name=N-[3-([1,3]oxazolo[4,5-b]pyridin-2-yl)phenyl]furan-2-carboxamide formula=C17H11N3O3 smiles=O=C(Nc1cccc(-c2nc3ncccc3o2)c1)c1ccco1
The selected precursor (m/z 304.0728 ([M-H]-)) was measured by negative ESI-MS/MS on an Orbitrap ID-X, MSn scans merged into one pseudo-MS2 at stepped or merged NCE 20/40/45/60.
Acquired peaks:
m/z 304.0726 [1.00] / 236.0465 [0.73] / 211.0511 [0.16] / 210.0671 [0.12] / 210.0308 [0.06] / 143.0250 [0.33] / 117.0459 [0.13] / 115.0303 [0.03] / 67.0185 [0.26] / 49.0080 [0.05] / 41.9983 [0.15] / 41.0029 [0.04]
